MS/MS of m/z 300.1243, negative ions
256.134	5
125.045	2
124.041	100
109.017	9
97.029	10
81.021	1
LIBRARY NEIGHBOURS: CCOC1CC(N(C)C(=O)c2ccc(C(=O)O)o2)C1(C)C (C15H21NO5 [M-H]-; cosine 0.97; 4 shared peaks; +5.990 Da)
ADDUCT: [M-H]-
NEUTRAL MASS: 301.1314
FORMULA: C17H19NO4
FRAGMENTS: 124.041 C6H6NO2-, 109.017 C5H3NO2-, 97.029 C5H5O2-
SMILES: c1(C(=O)N(C)C(C)Cc2ccc(C)cc2)ccc(C(=O)O)o1
INSTRUMENT: Bruker timsTOF Pro 2
COLLISION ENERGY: stepped 20/40/60 eV
CCS: 184.9
